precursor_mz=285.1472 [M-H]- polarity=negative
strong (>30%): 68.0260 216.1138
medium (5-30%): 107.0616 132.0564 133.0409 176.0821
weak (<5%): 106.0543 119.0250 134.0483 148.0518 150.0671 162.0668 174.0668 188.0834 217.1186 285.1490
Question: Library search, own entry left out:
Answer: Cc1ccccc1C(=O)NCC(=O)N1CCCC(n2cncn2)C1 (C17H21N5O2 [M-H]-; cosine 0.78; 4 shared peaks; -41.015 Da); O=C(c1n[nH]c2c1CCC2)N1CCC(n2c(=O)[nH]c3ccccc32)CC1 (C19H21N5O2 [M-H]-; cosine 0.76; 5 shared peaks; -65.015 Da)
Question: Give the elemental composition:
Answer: C14H18N6O
Question: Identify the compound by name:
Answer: 1-{[(2S)-1-(3-cyclopropyl-1H-pyrazole-4-carbonyl)pyrrolidin-2-yl]methyl}-1H-1,2,3-triazole
Question: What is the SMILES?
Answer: O=C(c1c[nH]nc1C1CC1)N1CCCC1Cn1ccnn1
Question: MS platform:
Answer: Bruker timsTOF Pro 2
Question: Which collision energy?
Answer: 40 eV
Question: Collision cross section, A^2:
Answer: 169.5
